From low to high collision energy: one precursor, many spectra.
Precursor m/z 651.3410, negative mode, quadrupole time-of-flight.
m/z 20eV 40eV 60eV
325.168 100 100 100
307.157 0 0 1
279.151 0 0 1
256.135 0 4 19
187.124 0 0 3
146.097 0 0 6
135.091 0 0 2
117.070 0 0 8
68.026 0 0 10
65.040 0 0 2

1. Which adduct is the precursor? [2M-H]-
2. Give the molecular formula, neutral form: C18H22N4O2
3. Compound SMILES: O=C(O)C1CC(NCc2ccc(C3CC3)cc2)C(n2ccnn2)C1
